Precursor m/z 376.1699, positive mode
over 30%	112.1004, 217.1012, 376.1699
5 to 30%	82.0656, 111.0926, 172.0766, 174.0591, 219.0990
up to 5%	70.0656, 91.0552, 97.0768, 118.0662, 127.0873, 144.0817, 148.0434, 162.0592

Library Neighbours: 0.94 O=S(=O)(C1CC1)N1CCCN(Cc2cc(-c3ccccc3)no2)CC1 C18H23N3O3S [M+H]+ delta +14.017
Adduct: [M+H]+
Candidate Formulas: C14H28F3N3OS2 (+0.1 ppm), C14H28F2NO6P (+1.0 ppm), C19H25N3O3S (+2.6 ppm), C15H25N3O8 (-4.1 ppm); 80 CHNOPSFCl formulas within 10 ppm
Formula: C19H25N3O3S
Rdbe: 9
Groups: tertiary amine; sulfonamide; benzene ring
Smiles: Cc1ccc(-c2cc(CN3CCCN(S(=O)(=O)C4CC4)CC3)on2)cc1
Name: 1-(cyclopropanesulfonyl)-4-{[3-(4-methylphenyl)-1,2-oxazol-5-yl]methyl}-1,4-diazepane
Instrument: Bruker timsTOF Pro 2
Collision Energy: 20/40/60 eV combined
Ccs: 194.0
